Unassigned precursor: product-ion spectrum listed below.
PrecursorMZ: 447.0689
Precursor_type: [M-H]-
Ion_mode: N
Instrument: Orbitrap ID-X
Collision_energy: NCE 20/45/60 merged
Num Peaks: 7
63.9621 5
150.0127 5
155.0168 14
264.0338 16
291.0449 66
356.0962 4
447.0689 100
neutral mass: 448.0776
precursor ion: C21H15N6O2S2-
fragments: 155.0168 C7H7O2S-; 150.0127 C6H4N3S-; 63.9621 O2S-
formula: C21H16N6O2S2
rdbe: 17
class: Toluenes
smiles: Cc1ccc(S(=O)(=O)Nc2nc3ccccc3nc2Nc2ccc3nsnc3c2)cc1
